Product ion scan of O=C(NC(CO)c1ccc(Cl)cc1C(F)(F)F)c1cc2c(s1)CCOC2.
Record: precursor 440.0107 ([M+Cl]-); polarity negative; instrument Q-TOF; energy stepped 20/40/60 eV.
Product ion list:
#1 233.9941 = 38 [C9H4ClF3NO-]
#2 288.0257 = 44 [C15H11ClNOS-]
#3 304.0011 = 343
#4 334.0113 = 260 [C16H10ClFNO2S-]
#5 354.0169 = 73 [C16H11ClF2NO2S-]
#6 374.0242 = 999 [C16H12ClF3NO2S-]
#7 404.0336 = 367 [C17H14ClF3NO3S-]
#8 440.0103 = 272
